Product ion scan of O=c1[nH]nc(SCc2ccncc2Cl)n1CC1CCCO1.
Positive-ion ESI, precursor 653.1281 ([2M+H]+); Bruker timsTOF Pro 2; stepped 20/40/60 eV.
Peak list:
strong (>30%): 127.0188 327.0676 [C13H16ClN4O2S+]
weak (<5%): 85.0659 [C5H9O+] 157.9810 [C6H5ClNS+]
Ion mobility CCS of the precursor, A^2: 229.6
